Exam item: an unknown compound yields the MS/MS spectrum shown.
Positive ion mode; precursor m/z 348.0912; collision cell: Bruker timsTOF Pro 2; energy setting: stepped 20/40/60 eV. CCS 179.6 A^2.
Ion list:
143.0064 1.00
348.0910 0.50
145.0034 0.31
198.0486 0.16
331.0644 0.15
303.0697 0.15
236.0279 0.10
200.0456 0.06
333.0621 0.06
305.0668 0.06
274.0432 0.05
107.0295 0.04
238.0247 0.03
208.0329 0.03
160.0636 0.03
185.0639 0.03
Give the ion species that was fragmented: [M+H]+. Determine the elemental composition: C17H15ClFN3O2. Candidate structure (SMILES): O=C(N)c1ccc(C(=O)N(Cc2c(F)cccc2Cl)C2CC2)cn1.
